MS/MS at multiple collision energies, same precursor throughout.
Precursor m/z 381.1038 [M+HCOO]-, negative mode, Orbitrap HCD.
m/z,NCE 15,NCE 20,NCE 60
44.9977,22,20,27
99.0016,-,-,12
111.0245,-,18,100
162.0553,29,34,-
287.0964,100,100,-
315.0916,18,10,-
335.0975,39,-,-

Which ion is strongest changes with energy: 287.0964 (C14H15N4OS-) at the low end, 111.0245 (C9H3-) at the high end.
1. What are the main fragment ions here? 335.0975 C15H16FN4O2S-, 315.0916 C15H15N4O2S-, 287.0964 C14H15N4OS-, 162.0553 C9H8NO2-, 111.0245 C9H3-, 99.0016 C3H3N2S-
2. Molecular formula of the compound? C15H17FN4O2S
3. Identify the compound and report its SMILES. Cc1nnc(N2CC(NC(=O)C(C)Oc3ccccc3F)C2)s1
